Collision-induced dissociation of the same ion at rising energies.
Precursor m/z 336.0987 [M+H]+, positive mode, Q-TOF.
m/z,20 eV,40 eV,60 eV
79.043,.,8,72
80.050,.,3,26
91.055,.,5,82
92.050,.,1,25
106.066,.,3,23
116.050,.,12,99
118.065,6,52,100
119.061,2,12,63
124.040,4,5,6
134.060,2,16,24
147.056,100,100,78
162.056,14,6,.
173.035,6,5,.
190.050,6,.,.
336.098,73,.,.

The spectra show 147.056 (C8H7N2O+) as the strongest signal at low energy, with 118.065 (C8H8N+) taking its place at high energy.
FRAGMENTS: 162.056 C9H8NO2+; 147.056 C8H7N2O+; 134.060 C8H8NO+; 119.061 C7H7N2+; 118.065 C8H8N+; 116.050 C8H6N+; 106.066 C7H8N+; 92.050 C6H6N+
FORMULA: C18H13N3O4
SMILES: O=C(O)C1CN(C(=O)c2cc(-c3ccncc3)on2)c2ccccc21
